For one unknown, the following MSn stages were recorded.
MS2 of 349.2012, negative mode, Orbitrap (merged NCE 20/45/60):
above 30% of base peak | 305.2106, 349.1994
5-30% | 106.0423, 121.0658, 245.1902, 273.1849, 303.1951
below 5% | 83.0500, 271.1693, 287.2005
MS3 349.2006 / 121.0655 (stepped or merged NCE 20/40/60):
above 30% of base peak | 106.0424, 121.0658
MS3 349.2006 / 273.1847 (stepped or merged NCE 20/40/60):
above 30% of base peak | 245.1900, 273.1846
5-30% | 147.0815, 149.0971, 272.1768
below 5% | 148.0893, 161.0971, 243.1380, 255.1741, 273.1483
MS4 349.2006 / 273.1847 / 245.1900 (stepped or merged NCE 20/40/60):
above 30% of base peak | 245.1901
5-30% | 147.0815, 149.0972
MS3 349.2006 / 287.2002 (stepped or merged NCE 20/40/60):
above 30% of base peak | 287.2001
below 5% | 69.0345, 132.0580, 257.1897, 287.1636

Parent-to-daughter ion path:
C20H29O5-, minus C12H20O4 gives C8H9O-
C20H29O5-, minus C2H4O3 gives C18H25O2-, minus CO gives C17H25O-
C20H29O5-, minus CH2O3 gives C19H27O2-
- Adduct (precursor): [M-H]-
- Give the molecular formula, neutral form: C20H30O5
- Connectivity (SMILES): CC1C2=CC(=O)OC2(O)CC2C1C(O)CC1C(C)(CO)CCCC21C
